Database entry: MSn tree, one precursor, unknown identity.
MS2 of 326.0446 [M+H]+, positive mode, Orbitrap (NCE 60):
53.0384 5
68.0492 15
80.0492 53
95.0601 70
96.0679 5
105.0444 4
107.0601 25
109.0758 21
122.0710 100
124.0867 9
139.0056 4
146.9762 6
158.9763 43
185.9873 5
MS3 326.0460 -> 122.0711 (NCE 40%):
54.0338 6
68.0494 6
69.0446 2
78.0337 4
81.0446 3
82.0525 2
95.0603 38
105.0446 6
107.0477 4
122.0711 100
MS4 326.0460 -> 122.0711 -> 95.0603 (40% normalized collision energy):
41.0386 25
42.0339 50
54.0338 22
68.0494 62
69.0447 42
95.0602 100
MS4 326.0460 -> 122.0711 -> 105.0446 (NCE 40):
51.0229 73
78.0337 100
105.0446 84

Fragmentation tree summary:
C14H14Cl2N3O2+ -(C8H6Cl2O2)-> C6H8N3+ -(CHN)-> C5H7N2+
C14H14Cl2N3O2+ -(C8H6Cl2O2)-> C6H8N3+ -(H3N)-> C6H5N2+
- Formula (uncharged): C14H13Cl2N3O2
- What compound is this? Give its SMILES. O=C(C(O)c1cc(Cl)cc(Cl)c1)N1CCc2[nH]ncc2C1
